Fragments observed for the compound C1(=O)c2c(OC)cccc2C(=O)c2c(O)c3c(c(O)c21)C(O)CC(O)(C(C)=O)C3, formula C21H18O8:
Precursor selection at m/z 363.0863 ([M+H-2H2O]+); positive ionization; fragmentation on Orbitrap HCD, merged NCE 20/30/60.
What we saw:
(43.0176 13.6)
(121.0645 6.4)
(135.0438 11.1)
(247.0763 6.2)
(305.0448 5.2)
(306.0522 53.5)
(306.0912 4.0)
(321.0757 97.8)
(363.0860 100.0)
